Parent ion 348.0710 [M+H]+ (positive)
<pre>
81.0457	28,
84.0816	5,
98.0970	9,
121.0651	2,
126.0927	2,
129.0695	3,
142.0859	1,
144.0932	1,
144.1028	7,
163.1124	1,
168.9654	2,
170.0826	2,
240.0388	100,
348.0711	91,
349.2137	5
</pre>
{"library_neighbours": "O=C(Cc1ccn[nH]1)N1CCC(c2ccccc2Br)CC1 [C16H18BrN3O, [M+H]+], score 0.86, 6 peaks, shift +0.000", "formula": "C16H18BrN3O", "fragments": "240.0388 C11H15BrN+; 98.0970 C6H12N+; 81.0457 C4H5N2+", "diagnostic_ions": "84.0816 = tetrahydropyridinium (piperidine type)", "smiles": "O=C(Cc1ccn[nH]1)N1CCC(c2ccc(Br)cc2)CC1", "instrument": "Bruker timsTOF Pro 2", "collision_energy": "stepped 20/40/60 eV", "ccs": "179.0"}
